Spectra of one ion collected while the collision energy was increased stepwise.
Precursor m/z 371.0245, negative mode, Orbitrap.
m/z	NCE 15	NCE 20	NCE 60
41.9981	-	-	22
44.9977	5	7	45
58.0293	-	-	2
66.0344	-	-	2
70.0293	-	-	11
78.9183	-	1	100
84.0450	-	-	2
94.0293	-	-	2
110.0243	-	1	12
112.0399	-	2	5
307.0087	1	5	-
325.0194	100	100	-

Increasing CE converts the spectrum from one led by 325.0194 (C13H14BrN2O3-) to one led by 78.9183 (Br-).
Question: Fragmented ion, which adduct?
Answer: [M+HCOO]-
Question: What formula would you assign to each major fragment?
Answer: 325.0194 C13H14BrN2O3-; 110.0243 C5H4NO2-; 78.9183 Br-; 70.0293 C3H4NO-; 41.9981 CNO-
Question: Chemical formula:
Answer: C13H15BrN2O3
Question: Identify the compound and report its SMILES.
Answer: COc1cc(Br)cc(CNC(=O)C2CC2C(N)=O)c1
Question: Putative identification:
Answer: rac-(1R,2S)-N1-[(3-bromo-5-methoxyphenyl)methyl]cyclopropane-1,2-dicarboxamide
